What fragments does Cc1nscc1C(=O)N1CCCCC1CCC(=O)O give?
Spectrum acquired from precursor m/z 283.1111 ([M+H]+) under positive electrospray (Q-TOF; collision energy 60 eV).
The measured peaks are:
mass abundance Annotation
126.001 100 C5H4NOS+
84.975 62
98.006 11 C4H4NS+
122.097 4 C8H12N+
96.081 3 C6H10N+
79.055 2 C6H7+
94.065 2 C6H8N+
CCS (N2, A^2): 160.5
